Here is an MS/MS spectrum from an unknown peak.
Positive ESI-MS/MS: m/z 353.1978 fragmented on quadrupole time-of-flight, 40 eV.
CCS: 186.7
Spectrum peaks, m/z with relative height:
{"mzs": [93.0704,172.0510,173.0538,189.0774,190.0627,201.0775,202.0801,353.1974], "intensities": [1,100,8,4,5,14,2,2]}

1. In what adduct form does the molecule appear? [M+H]+
2. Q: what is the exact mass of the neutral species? 352.1899
3. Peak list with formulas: 201.0775 C10H9N4O+, 190.0627 C9H8N3O2+, 172.0510 C9H6N3O+
4. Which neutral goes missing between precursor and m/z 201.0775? C10H16O
5. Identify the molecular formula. C20H24N4O2
6. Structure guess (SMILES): O=C(c1ncn(-c2ccccc2)n1)N1CC2(CCOCC2)C2CCCC21
